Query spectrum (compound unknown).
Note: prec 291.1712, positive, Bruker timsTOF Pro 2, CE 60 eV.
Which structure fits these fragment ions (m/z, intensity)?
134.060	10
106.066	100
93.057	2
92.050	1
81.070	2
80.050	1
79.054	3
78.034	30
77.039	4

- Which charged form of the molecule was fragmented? [M+H]+
- Neutral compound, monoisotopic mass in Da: 290.1630
- Formula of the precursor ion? C16H23N2O3+
- Exercise: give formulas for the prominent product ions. 134.060 C8H8NO+; 106.066 C7H8N+; 78.034 C5H4N+; 77.039 C6H5+
- Ion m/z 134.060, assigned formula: C8H8NO+
- Which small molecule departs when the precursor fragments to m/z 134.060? C8H15NO2
- Assigned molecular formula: C16H22N2O3
- DBE: 7
- List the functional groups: ester; amide; methoxy; pyridine
- Identify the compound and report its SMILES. COC(=O)C1(NC(=O)CCc2ccccn2)CCCCC1
- Best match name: methyl 1-[3-(pyridin-2-yl)propanamido]cyclohexane-1-carboxylate
